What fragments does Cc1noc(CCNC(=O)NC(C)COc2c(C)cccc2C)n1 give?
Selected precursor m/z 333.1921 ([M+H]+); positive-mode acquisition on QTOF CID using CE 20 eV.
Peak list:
99.056 / 35 = C4H7N2O+; 101.071 / 14 = C4H9N2O+
111.055 / 3 = C5H7N2O+; 128.082 / 100 = C5H10N3O+
154.062 / 8 = C6H8N3O2+; 163.112 / 6 = C11H15O+
180.139 / 48 = C11H18NO+; 206.118 / 2 = C12H16NO2+
211.120 / 13 = C9H15N4O2+; 333.192 / 11 = C17H25N4O3+
Ion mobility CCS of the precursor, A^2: 179.2
